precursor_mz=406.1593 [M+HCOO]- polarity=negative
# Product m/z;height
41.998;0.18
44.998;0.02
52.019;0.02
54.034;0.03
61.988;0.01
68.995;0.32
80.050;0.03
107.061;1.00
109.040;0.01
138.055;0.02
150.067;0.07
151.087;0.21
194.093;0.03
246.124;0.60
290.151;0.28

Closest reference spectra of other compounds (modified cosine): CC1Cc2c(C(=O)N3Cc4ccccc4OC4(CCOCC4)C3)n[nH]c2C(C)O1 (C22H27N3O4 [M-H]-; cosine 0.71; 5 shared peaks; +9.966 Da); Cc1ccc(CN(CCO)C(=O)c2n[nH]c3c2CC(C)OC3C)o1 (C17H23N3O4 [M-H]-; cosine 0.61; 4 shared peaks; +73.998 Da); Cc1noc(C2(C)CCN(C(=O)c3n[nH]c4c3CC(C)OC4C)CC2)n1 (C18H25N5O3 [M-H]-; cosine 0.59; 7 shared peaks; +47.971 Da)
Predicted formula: C16H22F3N3O3
Assign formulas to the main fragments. 246.124 C13H16N3O2-, 107.061 C6H7N2-, 68.995 CF3-
Translate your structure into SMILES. CC1Cc2c(C(=O)NC3CCC(O)(C(F)(F)F)CC3)n[nH]c2C(C)O1
Instrument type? Orbitrap ID-X
Energy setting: NCE 60
